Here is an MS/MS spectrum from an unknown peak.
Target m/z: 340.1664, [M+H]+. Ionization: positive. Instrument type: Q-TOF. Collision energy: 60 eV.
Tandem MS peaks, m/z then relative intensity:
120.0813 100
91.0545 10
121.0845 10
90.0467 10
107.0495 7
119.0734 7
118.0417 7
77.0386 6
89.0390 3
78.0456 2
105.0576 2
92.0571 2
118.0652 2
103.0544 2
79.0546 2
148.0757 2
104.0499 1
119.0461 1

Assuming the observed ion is [M+H]+, M is 340.1664 - 1.0073 = 339.1591 Da.
10 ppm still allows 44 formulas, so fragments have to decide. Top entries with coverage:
C12H21N9OS +0.4 ppm, 100%
C16H22FN3O4 -0.9 ppm, 100%
C19H21N3O3 +2.5 ppm, 100%
C14H22ClN7O +5.0 ppm, 100%
Tie-break: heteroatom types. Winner C19H21N3O3 (+2.5 ppm, RDBE 11); runner-up C12H21N9OS needs more element kinds.
Sub-formulas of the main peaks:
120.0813 C8H10N+, loss of C11H12N2O3
119.0734 C8H9N+, loss of C11H13N2O3
107.0495 C7H7O+, loss of C12H15N3O2
91.0545 C7H7+, loss of C12H15N3O3; benzyl/tropylium
90.0467 C7H6+, loss of C12H16N3O3
77.0386 C6H5+, loss of C13H17N3O3; phenyl
Substructure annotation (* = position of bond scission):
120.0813 *c1ccc(CN(*)C)cc1
119.0734 *c1ccc(CN(*)C)cc1
107.0495 *C(=O)c1ccc(*)cc1
91.0545 *Cc1ccc(*)cc1
Assigned: N-methyl-4-({methyl[2-(2-oxo-2,3-dihydro-1,3-benzoxazol-3-yl)ethyl]amino}methyl)benzamide / C19H21N3O3 / o1c(=O)n(CCN(C)Cc2ccc(C(=O)NC)cc2)c2ccccc12
